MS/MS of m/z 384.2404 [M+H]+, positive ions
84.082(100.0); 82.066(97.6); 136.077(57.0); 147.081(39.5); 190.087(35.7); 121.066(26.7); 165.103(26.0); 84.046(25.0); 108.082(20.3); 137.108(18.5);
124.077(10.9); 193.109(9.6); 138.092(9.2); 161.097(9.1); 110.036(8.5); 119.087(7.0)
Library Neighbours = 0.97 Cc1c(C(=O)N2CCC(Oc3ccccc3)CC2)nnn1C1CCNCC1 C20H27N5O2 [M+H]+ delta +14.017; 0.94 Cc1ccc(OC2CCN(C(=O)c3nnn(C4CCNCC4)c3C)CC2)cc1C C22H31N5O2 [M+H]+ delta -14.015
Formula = C21H29N5O2
Smiles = n1(C2CCNCC2)nnc(C(=O)N2CCC(Oc3ccc(C)cc3)CC2)c1C
Instrument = Bruker timsTOF Pro 2
Collision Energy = 40 eV
Ccs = 214.7
